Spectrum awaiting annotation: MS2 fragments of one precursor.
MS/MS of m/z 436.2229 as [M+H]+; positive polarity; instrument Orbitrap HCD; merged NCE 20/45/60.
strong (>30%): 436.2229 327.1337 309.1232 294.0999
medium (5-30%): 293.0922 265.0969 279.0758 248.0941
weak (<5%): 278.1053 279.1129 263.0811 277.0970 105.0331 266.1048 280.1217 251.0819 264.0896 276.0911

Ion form [M+H]+; neutral M computed as 436.2229 - 1.0073 = 435.2156.
Exam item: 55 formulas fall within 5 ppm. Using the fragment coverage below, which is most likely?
C25H29N3O4 -0.4 ppm, 98%
C22H33ClF3NO2 +1.0 ppm, 92%
C18H34F4NO4P -1.2 ppm, 94%
C20H30ClN7O2 +1.5 ppm, 86%
Fragment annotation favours C25H29N3O4, with a -0.4 ppm error and RDBE of 13.
Fragment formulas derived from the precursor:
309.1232 C18H17N2O3+, loss of C7H13NO
294.0999 C17H14N2O3+, loss of C8H16NO
293.0922 C17H13N2O3+, loss of C8H17NO
279.1129 C17H15N2O2+, loss of C8H15NO2
278.1053 C17H14N2O2+, loss of C8H16NO2
265.0969 C16H13N2O2+, loss of C9H17NO2
248.0941 C16H12N2O+, loss of C9H18NO3
Explained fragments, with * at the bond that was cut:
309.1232 *c1cc(Nc2ccc(OC)cc2)c2cc(OC)c(OC)cc2n1
The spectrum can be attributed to 6,7-DIMETHOXY-N-(4-METHOXYPHENYL)-2-(3-METHYLPIPERIDINE-1-CARBONYL)QUINOLIN-4-AMINE, C25H29N3O4, c1cc(Nc2cc(C(=O)N3CCCC(C)C3)nc3cc(OC)c(OC)cc23)ccc1OC.
